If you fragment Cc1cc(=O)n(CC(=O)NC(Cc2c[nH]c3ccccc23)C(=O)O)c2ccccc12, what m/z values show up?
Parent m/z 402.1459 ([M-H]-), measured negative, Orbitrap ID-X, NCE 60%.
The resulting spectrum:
mz,intensity,formula
41.9980,16,CNO-
74.0240,39,C2H4NO2-
116.0497,55,C8H6N-
142.0652,19,C10H8N-
157.0759,7,C10H9N2-
158.0599,100,C10H8NO-
159.0915,7,C10H11N2-
203.0811,8,C11H11N2O2-
